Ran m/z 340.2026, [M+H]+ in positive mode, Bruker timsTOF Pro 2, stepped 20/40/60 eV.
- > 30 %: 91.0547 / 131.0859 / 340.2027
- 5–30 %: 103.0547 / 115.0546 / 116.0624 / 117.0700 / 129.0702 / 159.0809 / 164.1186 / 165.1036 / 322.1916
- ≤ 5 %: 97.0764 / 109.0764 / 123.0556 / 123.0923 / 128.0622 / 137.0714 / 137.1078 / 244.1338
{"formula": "C20H25N3O2", "smiles": "CCn1ccnc1C1OCCC1NC(=O)C1(Cc2ccccc2)CC1", "name": "rac-1-benzyl-N-[(2R,3R)-2-(1-ethyl-1H-imidazol-2-yl)oxolan-3-yl]cyclopropane-1-carboxamide"}
